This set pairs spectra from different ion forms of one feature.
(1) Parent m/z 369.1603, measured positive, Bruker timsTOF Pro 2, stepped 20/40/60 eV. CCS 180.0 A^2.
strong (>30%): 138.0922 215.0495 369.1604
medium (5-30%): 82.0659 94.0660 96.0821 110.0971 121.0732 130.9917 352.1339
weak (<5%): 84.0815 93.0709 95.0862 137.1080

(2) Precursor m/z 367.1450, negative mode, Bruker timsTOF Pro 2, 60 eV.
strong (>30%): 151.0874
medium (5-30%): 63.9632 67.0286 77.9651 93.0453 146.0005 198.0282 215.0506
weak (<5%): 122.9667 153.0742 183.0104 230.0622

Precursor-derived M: 368.1530 from 369.1603 as [M+H]+, 368.1523 from 367.1450 as [M-H]-.
formula	C16H24N4O4S
fragments	from the [M-H]- precursor, 151.0874 C8H11N2O-, 93.0453 C5H5N2-, 77.9651 NO2S-, 67.0286 C3H3N2-, 63.9632 O2S-
smiles	N(C1CCC(=O)NC12CCC2)S(=O)(=O)c1cnn(C2CCOCC2)c1
